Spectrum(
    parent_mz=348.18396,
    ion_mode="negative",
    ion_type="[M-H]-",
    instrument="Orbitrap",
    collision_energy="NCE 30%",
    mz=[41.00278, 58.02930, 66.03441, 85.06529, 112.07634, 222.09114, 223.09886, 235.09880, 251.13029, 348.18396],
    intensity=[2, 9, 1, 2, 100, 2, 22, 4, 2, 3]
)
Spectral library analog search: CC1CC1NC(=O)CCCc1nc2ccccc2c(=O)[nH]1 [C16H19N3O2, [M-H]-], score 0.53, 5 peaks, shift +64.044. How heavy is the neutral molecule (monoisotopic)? 349.1903. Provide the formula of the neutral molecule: C20H23N5O. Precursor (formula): C20H22N5O-. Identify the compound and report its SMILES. Cc1ccc(-c2nc3cnccn3c2NCCC(=O)NCC2CC2)cc1. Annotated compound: N-(CYCLOPROPYLMETHYL)-3-{[2-(4-METHYLPHENYL)IMIDAZO[1,2-A]PYRAZIN-3-YL]AMINO}PROPANAMIDE.
